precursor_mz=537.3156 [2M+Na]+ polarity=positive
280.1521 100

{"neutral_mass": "257.1627", "formula": "C13H23NO4", "instrument": "Bruker timsTOF Pro 2", "collision_energy": "20 eV", "ccs": "238.3"}
